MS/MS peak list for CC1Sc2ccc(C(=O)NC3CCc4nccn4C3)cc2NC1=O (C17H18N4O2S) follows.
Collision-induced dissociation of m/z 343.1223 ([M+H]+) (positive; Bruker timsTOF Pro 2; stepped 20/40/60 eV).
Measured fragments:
82.054|3 C4H6N2+
95.062|3 C5H7N2+
106.053|3 C6H6N2+
117.058|2 C8H7N+
119.061|3 C7H7N2+
121.077|14 C7H9N2+
122.007|12 C6H4NS+
139.088|8
178.033|8 C9H8NOS+
206.028|36 C10H8NO2S+
343.125|100 C17H19N4O2S+
